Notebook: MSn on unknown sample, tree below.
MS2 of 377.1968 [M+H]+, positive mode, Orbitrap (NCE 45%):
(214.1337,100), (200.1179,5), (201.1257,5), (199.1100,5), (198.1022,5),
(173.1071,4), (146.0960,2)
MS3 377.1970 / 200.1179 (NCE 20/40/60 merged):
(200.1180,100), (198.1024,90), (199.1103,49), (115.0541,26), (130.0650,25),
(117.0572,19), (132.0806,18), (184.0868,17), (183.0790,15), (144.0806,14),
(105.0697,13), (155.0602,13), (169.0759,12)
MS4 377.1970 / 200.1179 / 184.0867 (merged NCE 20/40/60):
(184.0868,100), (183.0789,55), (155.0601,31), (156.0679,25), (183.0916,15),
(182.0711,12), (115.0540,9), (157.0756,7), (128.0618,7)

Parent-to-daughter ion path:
C22H25N4O2+, minus C10H11NO2 gives C12H14N3+, minus CH4 gives C11H10N3+
{"formula": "C22H24N4O2", "smiles": "c1(C)ccc(-c2cn(CC(=O)Nc3cccc(C(C)=O)c3)nc2N(C)C)cc1"}
